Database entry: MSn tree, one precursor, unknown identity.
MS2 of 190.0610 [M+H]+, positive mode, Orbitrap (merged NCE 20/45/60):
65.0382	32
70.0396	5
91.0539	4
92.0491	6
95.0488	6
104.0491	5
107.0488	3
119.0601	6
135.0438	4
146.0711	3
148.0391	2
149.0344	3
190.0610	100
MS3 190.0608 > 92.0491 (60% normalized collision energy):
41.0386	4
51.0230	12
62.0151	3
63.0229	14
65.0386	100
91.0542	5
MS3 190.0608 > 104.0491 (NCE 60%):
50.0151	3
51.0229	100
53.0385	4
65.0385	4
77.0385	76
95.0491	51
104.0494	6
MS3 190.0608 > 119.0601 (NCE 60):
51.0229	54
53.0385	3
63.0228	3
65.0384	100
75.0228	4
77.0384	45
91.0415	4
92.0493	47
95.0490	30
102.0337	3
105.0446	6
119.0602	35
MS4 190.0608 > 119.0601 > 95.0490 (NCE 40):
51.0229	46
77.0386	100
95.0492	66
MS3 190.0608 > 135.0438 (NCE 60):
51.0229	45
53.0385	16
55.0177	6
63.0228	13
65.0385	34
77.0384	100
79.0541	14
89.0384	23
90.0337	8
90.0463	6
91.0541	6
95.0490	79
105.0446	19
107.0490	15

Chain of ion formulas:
C9H8N3O2+ -(CHN3)-> C8H7O2+
1. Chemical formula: C9H7N3O2
2. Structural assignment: O=C(O)c1ccc(-n2cncn2)cc1
